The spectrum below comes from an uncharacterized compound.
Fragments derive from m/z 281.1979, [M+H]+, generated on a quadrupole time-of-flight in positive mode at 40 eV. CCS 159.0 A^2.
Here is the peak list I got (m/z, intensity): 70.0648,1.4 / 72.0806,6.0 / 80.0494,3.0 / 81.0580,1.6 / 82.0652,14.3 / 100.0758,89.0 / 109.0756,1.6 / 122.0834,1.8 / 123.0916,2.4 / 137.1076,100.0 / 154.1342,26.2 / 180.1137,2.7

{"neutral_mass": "280.1899", "precursor_ion": "C14H25N4O2+", "fragments": "154.1342 C8H16N3+, 137.1076 C8H13N2+, 100.0758 C5H10NO+", "formula": "C14H24N4O2", "rdbe": "5", "groups": "amide; secondary amine; morpholine; pyrazole", "smiles": "Cc1nn(C)c(C)c1CCNC(=O)C1NCCOC1C"}
